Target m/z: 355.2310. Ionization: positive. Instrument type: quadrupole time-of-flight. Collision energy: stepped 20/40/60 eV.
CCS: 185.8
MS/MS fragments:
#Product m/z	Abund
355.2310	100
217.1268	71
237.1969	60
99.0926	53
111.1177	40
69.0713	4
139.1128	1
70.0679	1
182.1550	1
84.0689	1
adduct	[M+H]+
fragments	237.1969 C14H25N2O+, 217.1268 C9H15F2N4+, 111.1177 C8H15+, 99.0926 C5H11N2+, 69.0713 C5H9+
formula	C18H28F2N4O
groups	amide, tertiary amine, piperazine, imidazole
smiles	CC1(C)CCCCC1C(=O)N1CCN(Cc2nccn2C(F)F)CC1
name	1-{[1-(difluoromethyl)-1H-imidazol-2-yl]methyl}-4-(2,2-dimethylcyclohexanecarbonyl)piperazine
